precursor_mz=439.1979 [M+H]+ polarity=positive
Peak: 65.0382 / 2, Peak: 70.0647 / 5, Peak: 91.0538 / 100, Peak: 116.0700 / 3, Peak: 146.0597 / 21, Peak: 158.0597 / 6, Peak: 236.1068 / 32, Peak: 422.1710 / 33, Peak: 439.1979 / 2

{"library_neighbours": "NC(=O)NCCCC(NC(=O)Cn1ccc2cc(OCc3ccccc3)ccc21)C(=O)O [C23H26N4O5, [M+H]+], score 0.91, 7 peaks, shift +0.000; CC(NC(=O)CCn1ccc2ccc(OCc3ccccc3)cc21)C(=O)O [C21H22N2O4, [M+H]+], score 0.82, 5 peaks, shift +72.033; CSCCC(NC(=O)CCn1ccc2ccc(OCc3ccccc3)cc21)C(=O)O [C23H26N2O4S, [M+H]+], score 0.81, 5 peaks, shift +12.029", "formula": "C23H26N4O5", "diagnostic_ions": "91.0538 = benzyl/tropylium", "class": "Organic acids and derivatives > Carboxylic acids and derivatives > Amino acids, peptides, and analogues", "smiles": "NC(=O)NCCCC(NC(=O)Cn1ccc2ccc(OCc3ccccc3)cc21)C(=O)O", "name": "EiM08-12174", "instrument": "Orbitrap ID-X", "collision_energy": "NCE 15/20/60 merged"}
